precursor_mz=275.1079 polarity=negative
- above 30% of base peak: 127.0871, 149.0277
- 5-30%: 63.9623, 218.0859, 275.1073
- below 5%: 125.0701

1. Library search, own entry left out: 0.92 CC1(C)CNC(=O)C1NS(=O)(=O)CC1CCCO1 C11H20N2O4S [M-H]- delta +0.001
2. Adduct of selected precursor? [M-H]-
3. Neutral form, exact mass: 276.1144
4. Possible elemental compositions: C14H19F3S (-2.8 ppm), C11H20N2O4S (+2.9 ppm), C13H21ClO4 (+8.5 ppm), C12H21O5P (+9.1 ppm); 25 CHNOPSFCl formulas within 10 ppm
5. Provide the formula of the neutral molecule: C11H20N2O4S
6. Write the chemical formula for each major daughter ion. 218.0859 C9H16NO3S-, 149.0277 C5H9O3S-, 127.0871 C6H11N2O-, 63.9623 O2S-
7. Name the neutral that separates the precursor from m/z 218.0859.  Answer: C2H3NO
8. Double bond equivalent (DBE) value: 3
9. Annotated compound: N-(4,4-dimethyl-2-oxopyrrolidin-3-yl)-1-(oxolan-3-yl)methanesulfonamide
10. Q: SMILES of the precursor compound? CC1(C)CNC(=O)C1NS(=O)(=O)CC1CCOC1
11. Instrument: Bruker timsTOF Pro 2
12. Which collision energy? 40 eV
